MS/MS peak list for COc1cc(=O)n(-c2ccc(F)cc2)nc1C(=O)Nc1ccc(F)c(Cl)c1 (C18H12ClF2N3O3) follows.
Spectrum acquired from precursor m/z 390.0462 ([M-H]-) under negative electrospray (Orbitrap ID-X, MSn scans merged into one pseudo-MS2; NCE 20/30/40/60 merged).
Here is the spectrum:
40.0191 9
50.0034 100
52.0191 3
65.9985 61
82.0298 8
134.0413 2
136.0204 2
140.0143 3
160.0206 21
192.0467 10
219.0576 18
